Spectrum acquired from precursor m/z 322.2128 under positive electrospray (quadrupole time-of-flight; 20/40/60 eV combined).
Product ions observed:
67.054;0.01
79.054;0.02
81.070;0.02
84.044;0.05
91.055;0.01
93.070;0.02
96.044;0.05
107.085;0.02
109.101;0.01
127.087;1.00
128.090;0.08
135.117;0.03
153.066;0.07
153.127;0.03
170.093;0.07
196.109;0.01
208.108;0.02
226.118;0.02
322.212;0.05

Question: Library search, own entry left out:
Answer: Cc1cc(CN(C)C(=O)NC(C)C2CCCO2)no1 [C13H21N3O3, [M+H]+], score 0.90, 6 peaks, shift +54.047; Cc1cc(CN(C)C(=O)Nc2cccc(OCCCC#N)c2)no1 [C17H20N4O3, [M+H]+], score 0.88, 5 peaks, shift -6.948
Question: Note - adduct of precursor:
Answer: [M+H]+
Question: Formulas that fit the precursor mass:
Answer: C17H27N3O3 (+0.9 ppm), C14H28FN3O4 (-2.7 ppm), C16H32ClNO3 (-4.8 ppm); 15 CHNOPSFCl formulas within 10 ppm
Question: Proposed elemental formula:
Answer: C17H27N3O3
Question: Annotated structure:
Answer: O=C(NC1CCOC2(CCCCC2)C1)N(C)Cc1cc(C)on1
